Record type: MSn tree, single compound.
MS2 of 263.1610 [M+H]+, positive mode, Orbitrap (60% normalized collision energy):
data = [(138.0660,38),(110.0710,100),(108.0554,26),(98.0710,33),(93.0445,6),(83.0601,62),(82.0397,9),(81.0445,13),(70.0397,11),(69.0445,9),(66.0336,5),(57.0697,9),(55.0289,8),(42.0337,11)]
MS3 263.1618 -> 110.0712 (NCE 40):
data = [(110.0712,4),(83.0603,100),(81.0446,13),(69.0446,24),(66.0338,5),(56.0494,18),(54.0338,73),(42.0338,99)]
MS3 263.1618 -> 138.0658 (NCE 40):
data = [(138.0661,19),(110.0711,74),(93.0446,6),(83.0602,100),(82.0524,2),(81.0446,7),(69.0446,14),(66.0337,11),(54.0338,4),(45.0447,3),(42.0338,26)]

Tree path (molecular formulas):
C12H19N6O+ -(C7H11N3O)-> C5H8N3+
C12H19N6O+ -(C6H11N3)-> C6H8N3O+
Deduce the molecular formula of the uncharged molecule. C12H18N6O. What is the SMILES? Cc1cc(NC(=O)Cn2cncn2)n(C(C)(C)C)n1.
